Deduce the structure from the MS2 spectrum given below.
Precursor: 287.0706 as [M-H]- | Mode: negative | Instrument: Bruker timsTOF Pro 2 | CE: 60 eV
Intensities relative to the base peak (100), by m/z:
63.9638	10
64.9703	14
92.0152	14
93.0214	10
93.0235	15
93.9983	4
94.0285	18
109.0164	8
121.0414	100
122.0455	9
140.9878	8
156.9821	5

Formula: C11H16N2O5S
Smiles: CCOc1ccc(S(=O)(=O)N(C)CCC(=O)O)cn1
Name: 3-(N-methyl-6-ethoxypyridine-3-sulfonamido)propanoic acid
